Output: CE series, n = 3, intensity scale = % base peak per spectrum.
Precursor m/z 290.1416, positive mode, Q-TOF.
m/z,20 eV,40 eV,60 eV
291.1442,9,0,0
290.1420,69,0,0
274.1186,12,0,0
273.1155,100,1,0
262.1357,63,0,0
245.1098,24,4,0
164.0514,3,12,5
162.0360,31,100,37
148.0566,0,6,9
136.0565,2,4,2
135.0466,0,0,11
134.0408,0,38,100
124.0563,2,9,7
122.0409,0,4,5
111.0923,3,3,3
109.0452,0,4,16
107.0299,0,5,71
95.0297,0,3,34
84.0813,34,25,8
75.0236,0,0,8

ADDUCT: [M+H]+
FRAGMENTS: 273.1155 C14H14FN4O+; 109.0452 C7H6F+; 95.0297 C6H4F+; 84.0813 C5H10N+
FORMULA: C14H16FN5O
SMILES: NCC1CCCN1C(=O)c1cn(-c2ccc(F)cc2)nn1
